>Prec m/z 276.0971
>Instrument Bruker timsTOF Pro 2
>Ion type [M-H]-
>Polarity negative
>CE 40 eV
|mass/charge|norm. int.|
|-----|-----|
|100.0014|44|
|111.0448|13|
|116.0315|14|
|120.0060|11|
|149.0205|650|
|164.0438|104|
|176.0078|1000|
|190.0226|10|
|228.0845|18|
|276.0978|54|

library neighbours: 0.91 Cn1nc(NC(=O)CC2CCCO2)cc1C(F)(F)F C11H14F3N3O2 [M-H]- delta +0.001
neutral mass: 277.1038
formula: C11H14F3N3O2
fragments: 176.0078 C5HF3N3O-; 164.0438 C5H5F3N3-
smiles: Cn1nc(NC(=O)C2CCOCC2)cc1C(F)(F)F
